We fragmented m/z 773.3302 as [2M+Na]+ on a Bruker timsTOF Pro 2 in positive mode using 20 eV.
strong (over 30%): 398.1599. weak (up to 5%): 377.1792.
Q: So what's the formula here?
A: C21H21N5O2
Q: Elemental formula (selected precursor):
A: C42H42N10NaO4+
